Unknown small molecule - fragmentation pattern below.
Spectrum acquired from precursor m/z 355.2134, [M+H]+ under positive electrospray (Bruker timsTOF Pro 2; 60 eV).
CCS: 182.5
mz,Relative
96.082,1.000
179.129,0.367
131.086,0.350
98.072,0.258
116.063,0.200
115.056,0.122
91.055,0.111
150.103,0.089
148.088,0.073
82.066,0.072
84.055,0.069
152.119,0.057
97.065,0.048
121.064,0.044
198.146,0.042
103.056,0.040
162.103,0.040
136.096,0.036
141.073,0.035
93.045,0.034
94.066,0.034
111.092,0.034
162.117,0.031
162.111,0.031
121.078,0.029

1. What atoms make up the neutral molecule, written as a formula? C20H26N4O2
2. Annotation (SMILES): Cn1cnnc1CC1(O)CCCN(C(=O)Cc2cccc(C3CC3)c2)C1
